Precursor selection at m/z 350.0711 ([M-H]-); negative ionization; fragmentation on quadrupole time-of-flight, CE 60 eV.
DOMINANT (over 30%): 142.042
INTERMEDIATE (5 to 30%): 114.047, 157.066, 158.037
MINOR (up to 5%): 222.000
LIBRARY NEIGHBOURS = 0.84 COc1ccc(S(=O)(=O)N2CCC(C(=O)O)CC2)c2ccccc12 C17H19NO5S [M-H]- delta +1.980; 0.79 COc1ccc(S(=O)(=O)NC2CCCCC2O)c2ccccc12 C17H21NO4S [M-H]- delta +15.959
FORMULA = C16H17NO6S
SMILES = O=S(=O)(c1ccc(OC)c2ccccc12)N1CCOCC1C(=O)O
